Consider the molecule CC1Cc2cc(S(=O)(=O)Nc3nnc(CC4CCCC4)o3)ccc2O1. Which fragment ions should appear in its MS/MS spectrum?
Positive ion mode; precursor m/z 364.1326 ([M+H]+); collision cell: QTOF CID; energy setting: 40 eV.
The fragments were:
M (5–30 %): 79.0546 [C6H7+] 103.0548 [C8H7+] 105.0701 [C8H9+] 161.0721 197.0280 [C9H9O3S+]
S (> 30 %): 133.0654 [C9H9O+] 149.0603
CCS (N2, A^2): 192.4
